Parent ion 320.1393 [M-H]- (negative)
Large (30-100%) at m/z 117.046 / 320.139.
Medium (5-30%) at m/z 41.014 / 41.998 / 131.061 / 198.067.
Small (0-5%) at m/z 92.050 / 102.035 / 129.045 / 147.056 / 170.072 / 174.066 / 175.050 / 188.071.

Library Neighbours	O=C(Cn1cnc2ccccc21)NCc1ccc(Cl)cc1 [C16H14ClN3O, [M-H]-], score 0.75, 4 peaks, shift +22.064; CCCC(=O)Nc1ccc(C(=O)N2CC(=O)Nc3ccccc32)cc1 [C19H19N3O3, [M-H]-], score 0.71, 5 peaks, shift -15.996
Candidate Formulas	C12H16FN9O (+1.2 ppm), C12H24FN5S2 (+2.7 ppm), C13H24ClN3O4 (+3.2 ppm), C19H19N3O2 (-3.6 ppm), C12H24N3O5P (+3.8 ppm); 17 CHNOPSFCl formulas within 5 ppm
Formula	C19H19N3O2
Diagnostic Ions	41.998 = cyanate
Smiles	O=C(Cn1cnc2ccccc21)NCC1Cc2ccccc2CO1
Instrument	Orbitrap ID-X, MSn scans merged into one pseudo-MS2
Collision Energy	stepped or merged NCE 20/30/40/60
